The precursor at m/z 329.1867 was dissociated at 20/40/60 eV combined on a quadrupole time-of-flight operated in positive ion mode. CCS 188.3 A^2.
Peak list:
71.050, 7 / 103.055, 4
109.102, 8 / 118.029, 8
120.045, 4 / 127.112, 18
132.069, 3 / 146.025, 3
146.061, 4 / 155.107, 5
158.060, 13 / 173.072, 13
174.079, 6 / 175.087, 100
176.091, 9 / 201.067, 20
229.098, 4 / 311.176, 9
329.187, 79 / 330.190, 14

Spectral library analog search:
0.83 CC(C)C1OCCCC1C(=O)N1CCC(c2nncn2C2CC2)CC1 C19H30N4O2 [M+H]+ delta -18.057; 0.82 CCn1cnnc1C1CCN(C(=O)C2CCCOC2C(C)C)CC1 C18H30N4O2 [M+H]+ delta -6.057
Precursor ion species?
[M+H]+
Candidate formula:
C19H24N2O3
RDBE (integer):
9
What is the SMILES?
Cc1cnc(-c2cccc(NC(=O)C3CCCOC3C(C)C)c2)o1
